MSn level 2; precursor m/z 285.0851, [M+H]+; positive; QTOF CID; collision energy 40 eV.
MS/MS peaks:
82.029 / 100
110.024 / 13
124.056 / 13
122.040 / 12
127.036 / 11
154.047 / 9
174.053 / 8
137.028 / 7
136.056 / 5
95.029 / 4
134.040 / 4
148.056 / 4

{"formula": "C13H11F3N2O2", "smiles": "Cc1cc(C(=O)N(CC(F)F)c2ccc(F)cc2)on1", "name": "N-(2,2-difluoroethyl)-N-(4-fluorophenyl)-3-methyl-1,2-oxazole-5-carboxamide"}
